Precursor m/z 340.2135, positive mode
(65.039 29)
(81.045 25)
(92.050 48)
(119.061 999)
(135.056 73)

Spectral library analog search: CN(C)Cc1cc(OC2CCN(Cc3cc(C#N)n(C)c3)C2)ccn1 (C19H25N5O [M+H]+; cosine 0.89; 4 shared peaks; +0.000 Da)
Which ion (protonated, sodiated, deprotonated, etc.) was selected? [M+H]+
Mass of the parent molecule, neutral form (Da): 339.2059
Identify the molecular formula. C19H25N5O
Annotate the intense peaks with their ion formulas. 135.056 C7H7N2O+; 119.061 C7H7N2+; 92.050 C6H6N+
The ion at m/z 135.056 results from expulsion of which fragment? C12H19N3
Identify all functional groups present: amide; pyrazole; alkyne
Elucidated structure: C#CCn1cc(CN(C)C(=O)c2cc(C3CC3)n(C(C)(C)C)n2)cn1
Which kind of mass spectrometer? Bruker timsTOF Pro 2
Energy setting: 40 eV
CCS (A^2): 189.5
